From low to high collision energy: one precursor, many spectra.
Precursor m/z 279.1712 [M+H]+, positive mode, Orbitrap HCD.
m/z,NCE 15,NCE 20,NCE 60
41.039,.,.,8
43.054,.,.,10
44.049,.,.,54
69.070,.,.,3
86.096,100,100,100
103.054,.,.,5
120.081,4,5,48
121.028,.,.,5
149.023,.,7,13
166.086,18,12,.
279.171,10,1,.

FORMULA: C15H22N2O3
SMILES: CC(C)CC(N)C(=O)NC(Cc1ccccc1)C(=O)O
NAME: H-leu-phe-oh
